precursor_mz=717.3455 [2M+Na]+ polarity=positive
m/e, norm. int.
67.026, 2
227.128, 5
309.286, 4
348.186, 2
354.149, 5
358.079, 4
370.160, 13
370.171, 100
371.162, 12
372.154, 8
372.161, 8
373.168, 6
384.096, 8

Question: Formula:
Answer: C17H25N5OS
Question: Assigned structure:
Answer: CC(C(=O)N1CCCCC1c1nc(C(C)(C)C)cs1)n1cncn1
Question: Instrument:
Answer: Bruker timsTOF Pro 2
Question: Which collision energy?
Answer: 60 eV
Question: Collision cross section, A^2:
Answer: 270.4
